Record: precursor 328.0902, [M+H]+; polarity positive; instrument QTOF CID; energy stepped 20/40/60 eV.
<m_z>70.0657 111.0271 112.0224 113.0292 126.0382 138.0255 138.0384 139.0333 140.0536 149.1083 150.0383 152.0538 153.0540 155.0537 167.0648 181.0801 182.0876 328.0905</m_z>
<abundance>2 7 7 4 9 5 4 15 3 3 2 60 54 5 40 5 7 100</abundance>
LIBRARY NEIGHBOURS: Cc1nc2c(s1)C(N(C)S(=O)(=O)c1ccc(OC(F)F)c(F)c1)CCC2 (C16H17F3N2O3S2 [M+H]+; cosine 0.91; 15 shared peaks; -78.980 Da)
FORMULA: C12H17N5O2S2
PRECURSOR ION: C12H18N5O2S2+
FRAGMENTS: 182.0876 C9H14N2S+, 181.0801 C9H13N2S+, 167.0648 C8H11N2S+, 152.0538 C8H10NS+, 139.0333 C6H7N2S+, 126.0382 C6H8NS+, 112.0224 C5H6NS+, 111.0271 C6H7S+
GROUPS: sulfonamide; thiazole
SMILES: Cc1nc2c(s1)C(N(C)S(=O)(=O)c1cnn(C)n1)CCC2
